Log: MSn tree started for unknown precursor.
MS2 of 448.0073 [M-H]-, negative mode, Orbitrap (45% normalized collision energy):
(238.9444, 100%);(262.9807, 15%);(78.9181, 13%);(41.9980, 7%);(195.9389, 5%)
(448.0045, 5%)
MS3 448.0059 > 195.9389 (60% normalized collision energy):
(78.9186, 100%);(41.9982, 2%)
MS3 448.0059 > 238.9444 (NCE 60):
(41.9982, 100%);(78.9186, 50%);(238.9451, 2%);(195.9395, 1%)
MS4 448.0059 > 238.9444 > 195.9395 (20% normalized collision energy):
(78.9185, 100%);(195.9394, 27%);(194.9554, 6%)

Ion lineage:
C19H16BrClN3O3- -(C11H12ClNO)-> C8H4BrN2O2- -(CHNO)-> C7H3BrNO-
Molecular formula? C19H17BrClN3O3
Best-matching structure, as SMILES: n1(CCCC(=O)NCc2cccc(Cl)c2)c(=O)[nH]c2ccc(Br)cc2c1=O
